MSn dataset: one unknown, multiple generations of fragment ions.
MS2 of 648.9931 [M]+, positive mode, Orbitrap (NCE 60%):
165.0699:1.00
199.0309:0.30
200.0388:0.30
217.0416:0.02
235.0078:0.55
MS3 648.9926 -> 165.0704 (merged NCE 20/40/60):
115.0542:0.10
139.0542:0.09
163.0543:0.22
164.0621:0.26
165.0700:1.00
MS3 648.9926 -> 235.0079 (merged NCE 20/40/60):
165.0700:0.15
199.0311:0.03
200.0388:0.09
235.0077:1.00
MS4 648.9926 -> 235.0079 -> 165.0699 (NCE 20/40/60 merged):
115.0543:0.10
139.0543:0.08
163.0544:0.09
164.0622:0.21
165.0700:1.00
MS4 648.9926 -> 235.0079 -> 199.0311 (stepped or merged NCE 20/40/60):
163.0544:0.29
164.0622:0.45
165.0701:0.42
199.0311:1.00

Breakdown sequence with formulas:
C31H23Cl6N2O+ -(C18H14Cl6N2O)-> C13H9+
C31H23Cl6N2O+ -(C18H14Cl4N2O)-> C13H9Cl2+ -(Cl2)-> C13H9+
C31H23Cl6N2O+ -(C18H14Cl4N2O)-> C13H9Cl2+ -(ClH)-> C13H8Cl+
{"formula": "C31H23Cl6N2O+", "name": "Calmidazolium", "smiles": "Clc1ccc(C(c2ccc(Cl)cc2)n2cc[n+](CC(OCc3ccc(Cl)cc3Cl)c3ccc(Cl)cc3Cl)c2)cc1"}
